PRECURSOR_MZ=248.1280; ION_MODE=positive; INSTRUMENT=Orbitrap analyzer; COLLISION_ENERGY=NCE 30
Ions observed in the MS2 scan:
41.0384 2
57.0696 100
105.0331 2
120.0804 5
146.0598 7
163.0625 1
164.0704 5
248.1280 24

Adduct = [M+H]+
Neutral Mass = 247.1208
Precursor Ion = C14H18NO3+
Fragments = 164.0704 C9H10NO2+, 146.0598 C9H8NO+, 57.0696 C4H9+
Diagnostic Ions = 105.0331 = benzoyl, 57.0696 = butyl cation
Formula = C14H17NO3
Rdbe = 7
Groups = carboxylic acid; amide; benzene ring
Smiles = CC(C)(C)C(=O)N1CCc2cc(C(=O)O)ccc21
Name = 1-(2,2-dimethylpropanoyl)-2,3-dihydro-1H-indole-5-carboxylic acid
